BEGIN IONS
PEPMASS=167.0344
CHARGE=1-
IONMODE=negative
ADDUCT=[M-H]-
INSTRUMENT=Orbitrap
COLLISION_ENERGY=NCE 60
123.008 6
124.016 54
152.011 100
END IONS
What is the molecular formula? C8H8O4
Precursor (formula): C8H7O4-
Please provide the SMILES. COc1cc(C=O)cc(O)c1O
Structure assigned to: 3,4-Dihydroxy-5-methoxybenzaldehyde
